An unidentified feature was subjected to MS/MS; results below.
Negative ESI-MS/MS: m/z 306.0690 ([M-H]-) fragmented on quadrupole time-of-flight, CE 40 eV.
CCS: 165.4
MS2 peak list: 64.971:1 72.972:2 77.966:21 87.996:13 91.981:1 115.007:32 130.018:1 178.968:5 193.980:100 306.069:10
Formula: C11H18ClN3O3S
Smiles: n1(C)ncc(Cl)c1S(=O)(=O)NCC1(O)CCCCC1
Name: 4-chloro-N-[(1-hydroxycyclohexyl)methyl]-1-methyl-1H-pyrazole-5-sulfonamide
